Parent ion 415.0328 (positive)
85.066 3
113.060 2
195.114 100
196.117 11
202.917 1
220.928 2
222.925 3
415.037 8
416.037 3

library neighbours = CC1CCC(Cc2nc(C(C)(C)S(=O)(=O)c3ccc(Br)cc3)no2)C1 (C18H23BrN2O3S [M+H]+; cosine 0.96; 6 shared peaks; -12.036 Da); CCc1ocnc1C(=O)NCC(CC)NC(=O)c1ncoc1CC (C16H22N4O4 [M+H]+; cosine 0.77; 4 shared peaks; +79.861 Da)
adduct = [M+H]+
formula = C16H19BrN2O4S
fragments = 195.114 C10H15N2O2+; 85.066 C5H9O+
rdbe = 8
smiles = c1cc(Br)ccc1S(=O)(=O)C(C)(C)c1noc(C2CCOCC2)n1
instrument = Bruker timsTOF Pro 2
collision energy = 20 eV
ccs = 185.2
